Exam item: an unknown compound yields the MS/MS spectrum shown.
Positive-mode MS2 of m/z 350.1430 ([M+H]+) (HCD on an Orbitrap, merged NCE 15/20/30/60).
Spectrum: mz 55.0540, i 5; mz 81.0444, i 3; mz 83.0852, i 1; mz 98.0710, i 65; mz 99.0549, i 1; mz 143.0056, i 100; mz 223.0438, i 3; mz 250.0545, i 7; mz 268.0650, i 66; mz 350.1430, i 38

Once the [M+H]+ adduct is accounted for, M = 350.1430 - 1.0073 = 349.1357 Da.
Formula: C18H21ClFN3O, 0.0 ppm, RDBE 9 (one of 29 candidates at 5 ppm).
Reading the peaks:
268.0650 C12H12ClFN3O+, loss of C6H10
250.0545 C12H10ClFN3+, loss of C6H12O
143.0056 C7H5ClF+, loss of C11H17N3O
98.0710 C4H8N3+, loss of C14H14ClFO
55.0540 C4H7+, loss of C14H15ClFN3O
Give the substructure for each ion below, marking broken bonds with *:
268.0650 *n1nc(C)cc1NC(=O)Cc1ccc(F)c(Cl)c1
143.0056 *Cc1ccc(F)c(Cl)c1
98.0710 *Nc1cc(C)nn1*
Verdict: Cc1cc(NC(=O)Cc2ccc(F)c(Cl)c2)n(C2CCCCC2)n1 (formula C18H21ClFN3O).
